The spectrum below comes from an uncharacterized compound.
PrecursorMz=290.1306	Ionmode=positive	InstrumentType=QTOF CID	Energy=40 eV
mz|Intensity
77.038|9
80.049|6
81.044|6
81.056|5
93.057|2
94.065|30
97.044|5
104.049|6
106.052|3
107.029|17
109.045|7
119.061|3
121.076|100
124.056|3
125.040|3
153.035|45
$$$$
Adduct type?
[M+H]+
If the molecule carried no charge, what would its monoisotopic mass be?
289.1227
Proposed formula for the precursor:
C15H17FN3O2+
Determine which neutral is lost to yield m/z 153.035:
C7H11N3
Molecular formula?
C15H16FN3O2
What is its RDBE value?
9
Best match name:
3-fluoro-4-(hydroxymethyl)-N-(4,5,6,7-tetrahydro-1H-indazol-5-yl)benzamide
Any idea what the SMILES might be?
O=C(NC1CCc2[nH]ncc2C1)c1ccc(CO)c(F)c1
